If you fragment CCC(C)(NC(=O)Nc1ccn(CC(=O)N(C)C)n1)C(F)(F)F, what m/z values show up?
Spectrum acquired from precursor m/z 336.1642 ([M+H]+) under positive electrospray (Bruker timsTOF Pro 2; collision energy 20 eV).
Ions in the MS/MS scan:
142.0843:9[C5H11F3N+] 169.1090:10 195.0883:91[C8H11N4O2+] 336.1650:100[C13H21F3N5O2+]
